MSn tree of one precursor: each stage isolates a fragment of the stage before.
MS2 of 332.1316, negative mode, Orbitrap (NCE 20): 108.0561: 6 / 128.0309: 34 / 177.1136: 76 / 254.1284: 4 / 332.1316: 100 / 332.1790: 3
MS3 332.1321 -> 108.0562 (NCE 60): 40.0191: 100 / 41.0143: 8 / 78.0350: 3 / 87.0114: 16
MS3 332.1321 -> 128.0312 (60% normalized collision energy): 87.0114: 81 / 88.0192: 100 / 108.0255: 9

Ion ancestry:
C16H16F2N5O- -(C11H10F2N2O)-> C5H6N3-
C16H16F2N5O- -(C10H12N4O)-> C6H4F2N-
ADDUCT	[M-H]-
FORMULA	C16H17F2N5O
SMILES	Cc1ccc(N2CCN(C(=O)Nc3cc(F)cc(F)c3)CC2)nn1
NAME	N-(3,5-difluorophenyl)-4-(6-methylpyridazin-3-yl)piperazine-1-carboxamide
